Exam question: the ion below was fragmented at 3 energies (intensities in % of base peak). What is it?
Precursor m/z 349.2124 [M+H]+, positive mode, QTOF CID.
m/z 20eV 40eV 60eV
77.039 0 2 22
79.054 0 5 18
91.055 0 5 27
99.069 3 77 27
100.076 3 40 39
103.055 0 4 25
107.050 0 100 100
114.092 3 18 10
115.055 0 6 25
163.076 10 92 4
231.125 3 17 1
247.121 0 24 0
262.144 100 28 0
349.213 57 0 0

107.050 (C7H7O+) becomes the base peak at high energy, while 262.144 (C15H20NO3+) holds that role at low energy.
- What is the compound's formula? C19H28N2O4
- Resolved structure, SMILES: CC=Cc1ccc(OCC(=O)N(C)CCN2CCOCC2)c(OC)c1
